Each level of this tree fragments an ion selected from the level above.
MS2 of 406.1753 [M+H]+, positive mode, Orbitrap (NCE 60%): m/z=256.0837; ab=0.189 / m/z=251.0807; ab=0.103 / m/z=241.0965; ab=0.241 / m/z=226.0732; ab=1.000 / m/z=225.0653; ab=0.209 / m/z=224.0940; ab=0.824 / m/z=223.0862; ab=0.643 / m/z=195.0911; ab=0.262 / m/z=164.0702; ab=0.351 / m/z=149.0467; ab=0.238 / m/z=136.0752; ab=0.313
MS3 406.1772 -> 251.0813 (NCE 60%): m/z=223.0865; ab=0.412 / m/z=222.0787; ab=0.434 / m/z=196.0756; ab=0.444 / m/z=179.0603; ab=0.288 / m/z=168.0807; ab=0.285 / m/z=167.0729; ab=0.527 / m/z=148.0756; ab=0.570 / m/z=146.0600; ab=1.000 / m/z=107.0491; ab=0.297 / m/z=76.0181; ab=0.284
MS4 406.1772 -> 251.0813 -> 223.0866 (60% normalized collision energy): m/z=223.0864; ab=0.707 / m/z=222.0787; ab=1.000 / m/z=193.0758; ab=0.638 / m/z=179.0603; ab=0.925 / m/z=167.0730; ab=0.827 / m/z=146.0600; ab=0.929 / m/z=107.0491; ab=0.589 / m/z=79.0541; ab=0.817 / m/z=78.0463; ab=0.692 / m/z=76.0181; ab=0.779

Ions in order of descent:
C23H24N3O4+ -(C8H13NO2)-> C15H11N2O2+ -(CO)-> C14H11N2O+
Formula	C23H23N3O4
Smiles	COc1ccc(C)cc1NC(=O)c1ccc(C(=O)Nc2cc(C)ccc2OC)nc1
